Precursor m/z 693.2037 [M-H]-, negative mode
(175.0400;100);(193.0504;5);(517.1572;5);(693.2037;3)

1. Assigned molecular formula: C32H38O17
2. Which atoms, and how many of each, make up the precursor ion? C32H37O17-
3. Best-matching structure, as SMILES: COc1cc(C=CC(=O)OCC2OC(CO)(OC3OC(CO)C(O)C(O)C3O)C(OC(=O)C=Cc3ccc(O)c(OC)c3)C2O)ccc1O
4. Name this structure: helonioside A
5. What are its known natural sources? Smilax china, Smilax bracteata, Smilax glabra
6. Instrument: Orbitrap ID-X
7. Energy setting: 20% (normalized)
